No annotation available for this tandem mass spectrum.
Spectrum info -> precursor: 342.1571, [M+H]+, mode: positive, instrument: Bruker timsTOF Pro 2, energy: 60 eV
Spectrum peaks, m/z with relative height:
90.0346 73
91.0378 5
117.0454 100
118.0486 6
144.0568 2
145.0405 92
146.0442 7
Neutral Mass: 341.1488
Formula: C17H19N5O3
Smiles: c1(C(C)C)nnc(C2CN(C(=O)c3cccc4cn[nH]c34)CCO2)o1
